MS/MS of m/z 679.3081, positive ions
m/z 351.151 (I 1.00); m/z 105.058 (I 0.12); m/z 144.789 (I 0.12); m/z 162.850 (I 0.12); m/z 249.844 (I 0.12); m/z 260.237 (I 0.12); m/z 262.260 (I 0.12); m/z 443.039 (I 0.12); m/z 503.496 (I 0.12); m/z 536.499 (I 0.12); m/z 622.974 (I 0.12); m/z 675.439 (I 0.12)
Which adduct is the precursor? [2M+Na]+
Provide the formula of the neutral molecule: C16H22F2N2O3
Which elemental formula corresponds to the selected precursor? C32H44F4N4NaO6+
What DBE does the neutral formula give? 6
Which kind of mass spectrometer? Bruker timsTOF Pro 2
Collision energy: 20 eV
Collision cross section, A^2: 233.2
